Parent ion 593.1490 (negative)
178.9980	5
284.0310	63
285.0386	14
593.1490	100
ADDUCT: [M-H]-
CANDIDATE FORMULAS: C15H34Cl2F2N8O8S (-0.4 ppm), C18H30Cl2F6N6O5 (+0.6 ppm), C33H27F4O4P (-3.4 ppm), C27H30O15 (-3.7 ppm), C25H26ClF3N8O2S (+3.8 ppm); 451 CHNOPSFCl formulas within 5 ppm
FORMULA: C27H30O15
CLASS: Phenylpropanoids and polyketides > Flavonoids > Flavonoid glycosides
NP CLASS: Shikimates and Phenylpropanoids / Flavonoids
SMILES: CC1OC(OC2C(Oc3cc(O)c4c(=O)c(O)c(-c5ccc(O)cc5)oc4c3)OC(CO)C(O)C2O)C(O)C(O)C1O
NAME: kaempferol-7-O-hexosyl(1-2)deoxyhexoside
INSTRUMENT: Orbitrap ID-X
COLLISION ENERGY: 20% (normalized)
